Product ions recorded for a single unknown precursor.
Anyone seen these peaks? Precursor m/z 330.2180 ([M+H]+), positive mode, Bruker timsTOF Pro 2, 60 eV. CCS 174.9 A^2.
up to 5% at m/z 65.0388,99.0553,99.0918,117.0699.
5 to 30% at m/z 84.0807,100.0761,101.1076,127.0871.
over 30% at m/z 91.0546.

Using [M+H]+, the arithmetic 330.2180 - 1.0073 gives 329.2107 Da for M.
Accurate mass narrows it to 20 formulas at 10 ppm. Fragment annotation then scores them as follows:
C19H27N3O2 +1.2 ppm, 98%
C16H28FN3O3 -2.3 ppm, 100%
C12H24FN9O +5.9 ppm, 100%
C17H26F3N3 +8.6 ppm, 81%
C16H31N3O2S -9.0 ppm, 98%
Equal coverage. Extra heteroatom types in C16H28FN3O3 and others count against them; C19H27N3O2 stands (+1.2 ppm, RDBE 8).
Subformula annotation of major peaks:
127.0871 C6H11N2O+, loss of C13H17NO
101.1076 C5H13N2+, loss of C14H15NO2
100.0761 C5H10NO+, loss of C14H18N2O
91.0546 C7H7+, loss of C12H21N3O2; benzyl/tropylium
84.0807 C5H10N+, loss of C14H18N2O2
Which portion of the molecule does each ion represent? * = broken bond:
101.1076 *N1CCCN(*)CC1
91.0546 *C(*)c1ccccc1
84.0807 *NC(*)CCC=C
The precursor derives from 4-acetyl-N-(1-phenylpent-4-en-1-yl)-1,4-diazepane-1-carboxamide (C19H27N3O2), SMILES C1CN(C(C)=O)CCCN1C(=O)NC(CCC=C)c1ccccc1.
